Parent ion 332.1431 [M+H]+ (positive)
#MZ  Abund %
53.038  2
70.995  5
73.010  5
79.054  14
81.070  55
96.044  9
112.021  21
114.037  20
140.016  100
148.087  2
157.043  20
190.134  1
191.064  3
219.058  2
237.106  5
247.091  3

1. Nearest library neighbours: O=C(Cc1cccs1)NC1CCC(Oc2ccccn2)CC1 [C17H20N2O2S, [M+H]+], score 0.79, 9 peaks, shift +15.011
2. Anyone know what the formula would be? C17H21N3O2S
3. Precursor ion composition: C17H22N3O2S+
4. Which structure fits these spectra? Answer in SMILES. c1cccnc1OC1CCC(NC(=O)c2sc(C)nc2C)CC1
5. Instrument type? Orbitrap ID-X
6. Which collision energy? 60% (normalized)
